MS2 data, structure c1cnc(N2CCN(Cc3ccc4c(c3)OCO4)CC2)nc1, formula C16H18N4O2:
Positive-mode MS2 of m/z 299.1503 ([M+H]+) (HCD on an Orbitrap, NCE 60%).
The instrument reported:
>30%: 135.0439 | 5-30%: 79.0540 95.0490 | <5%: 105.0334 77.0384
